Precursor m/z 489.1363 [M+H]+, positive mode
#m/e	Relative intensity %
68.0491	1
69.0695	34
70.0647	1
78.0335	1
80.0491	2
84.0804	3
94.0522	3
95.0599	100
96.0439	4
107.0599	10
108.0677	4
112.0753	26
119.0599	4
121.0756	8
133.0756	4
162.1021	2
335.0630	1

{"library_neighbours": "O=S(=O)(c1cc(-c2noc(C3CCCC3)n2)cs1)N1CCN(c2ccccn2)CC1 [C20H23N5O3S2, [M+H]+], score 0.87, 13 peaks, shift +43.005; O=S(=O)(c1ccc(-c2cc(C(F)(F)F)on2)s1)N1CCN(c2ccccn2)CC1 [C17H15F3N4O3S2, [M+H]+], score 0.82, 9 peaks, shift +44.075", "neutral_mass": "488.1300", "formula": "C21H24N6O4S2", "smiles": "O=C(c1nnc(-c2csc(S(=O)(=O)N3CCN(c4ccccn4)CC3)c2)o1)N1CCCCC1", "name": "1-({4-[5-(PIPERIDINE-1-CARBONYL)-1,3,4-OXADIAZOL-2-YL]THIOPHEN-2-YL}SULFONYL)-4-(PYRIDIN-2-YL)PIPERAZINE", "instrument": "Orbitrap ID-X", "collision_energy": "NCE 60%"}
